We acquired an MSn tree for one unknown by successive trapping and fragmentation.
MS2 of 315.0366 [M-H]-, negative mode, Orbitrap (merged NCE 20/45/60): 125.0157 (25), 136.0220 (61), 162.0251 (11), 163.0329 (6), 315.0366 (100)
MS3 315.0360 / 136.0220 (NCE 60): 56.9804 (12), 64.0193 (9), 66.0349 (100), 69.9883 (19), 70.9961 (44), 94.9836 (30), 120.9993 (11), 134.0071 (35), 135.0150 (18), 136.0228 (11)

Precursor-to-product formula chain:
C16H12ClN2OS-, minus C9H6ClNO gives C7H6NS-
What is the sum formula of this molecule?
C16H13ClN2OS
Proposed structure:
N#Cc1c(NC(=O)Cc2ccc(Cl)cc2)sc2c1CCC2
Compound:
2-(4-chlorophenyl)-N-(3-cyano-5,6-dihydro-4H-cyclopenta[b]thiophen-2-yl)acetamide
